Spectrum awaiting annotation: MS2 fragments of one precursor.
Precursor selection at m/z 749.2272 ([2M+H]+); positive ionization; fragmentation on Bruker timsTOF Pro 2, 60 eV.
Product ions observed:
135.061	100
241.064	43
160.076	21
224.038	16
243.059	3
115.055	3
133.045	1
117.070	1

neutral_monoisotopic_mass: 374.1100. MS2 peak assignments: 241.064 C10H13N2O3S+, 224.038 C10H10NO3S+, 160.076 C10H10NO+, 135.061 C9H8F+. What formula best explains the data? C19H19FN2O3S. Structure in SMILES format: NS(=O)(=O)c1cc(C(=O)NC2CCc3cc(F)ccc32)cc2c1CCC2.
